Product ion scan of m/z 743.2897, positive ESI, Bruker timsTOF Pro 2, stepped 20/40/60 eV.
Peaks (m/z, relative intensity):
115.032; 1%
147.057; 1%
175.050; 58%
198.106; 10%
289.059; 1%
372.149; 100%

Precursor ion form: [2M+H]+
If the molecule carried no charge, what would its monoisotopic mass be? 371.1416
Candidate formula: C18H21N5O2S
Annotated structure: c1sc(NC2CCN(C(=O)c3ccc4[nH]c(=O)n(C)c4c3)CC2)nc1C
Proper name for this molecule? 1-methyl-6-{4-[(4-methyl-1,3-thiazol-2-yl)amino]piperidine-1-carbonyl}-2,3-dihydro-1H-1,3-benzodiazol-2-one
